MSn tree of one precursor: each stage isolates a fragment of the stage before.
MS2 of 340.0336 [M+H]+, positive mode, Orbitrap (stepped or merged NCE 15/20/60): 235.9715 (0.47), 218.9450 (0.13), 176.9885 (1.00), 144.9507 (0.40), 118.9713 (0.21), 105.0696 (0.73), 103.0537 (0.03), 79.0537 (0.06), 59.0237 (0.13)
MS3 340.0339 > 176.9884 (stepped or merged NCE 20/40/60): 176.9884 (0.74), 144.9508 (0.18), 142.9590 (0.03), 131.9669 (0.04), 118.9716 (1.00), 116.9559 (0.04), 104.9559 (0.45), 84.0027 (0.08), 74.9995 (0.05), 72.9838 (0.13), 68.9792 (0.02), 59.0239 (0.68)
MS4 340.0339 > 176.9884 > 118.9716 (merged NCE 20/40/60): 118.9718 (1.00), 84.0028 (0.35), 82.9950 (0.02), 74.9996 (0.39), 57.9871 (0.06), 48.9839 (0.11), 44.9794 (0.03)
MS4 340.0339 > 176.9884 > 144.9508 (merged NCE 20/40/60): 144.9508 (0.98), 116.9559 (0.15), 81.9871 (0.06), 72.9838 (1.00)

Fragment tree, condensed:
C14H15ClN3OS2+ -(C9H9NS)-> C5H6ClN2OS+ -(CH2N2O)-> C4H4ClS+
C14H15ClN3OS2+ -(C9H9NS)-> C5H6ClN2OS+ -(H4N2)-> C5H2ClOS+
formula: C14H14ClN3OS2
class: Thiophenes / Thiophene carboxylic acids and derivatives
smiles: CC(NC(=S)NNC(=O)c1ccc(Cl)s1)c1ccccc1
